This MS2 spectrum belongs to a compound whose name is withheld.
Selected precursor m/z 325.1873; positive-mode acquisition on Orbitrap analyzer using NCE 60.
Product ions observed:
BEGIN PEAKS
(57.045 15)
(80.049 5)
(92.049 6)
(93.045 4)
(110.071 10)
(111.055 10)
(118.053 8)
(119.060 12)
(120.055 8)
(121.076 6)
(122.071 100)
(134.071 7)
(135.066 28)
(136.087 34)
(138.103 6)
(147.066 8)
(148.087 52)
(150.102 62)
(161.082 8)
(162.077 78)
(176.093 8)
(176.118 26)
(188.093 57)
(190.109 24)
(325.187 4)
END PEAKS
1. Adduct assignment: [M+H]+
2. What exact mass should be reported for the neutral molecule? 324.1811
3. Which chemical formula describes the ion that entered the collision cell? C16H21N8+
4. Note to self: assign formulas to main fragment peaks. 162.077 C7H8N5+; 150.102 C8H12N3+; 122.071 C6H8N3+
5. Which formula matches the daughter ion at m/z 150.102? C8H12N3+
6. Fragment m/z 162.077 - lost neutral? C9H13N3
7. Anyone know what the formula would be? C16H20N8
8. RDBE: 11
9. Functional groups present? aniline nitrogen; pyrimidine
10. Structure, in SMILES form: Cc1ccnc(N2CCCN(c3ccc4nnc(C)n4n3)CC2)n1
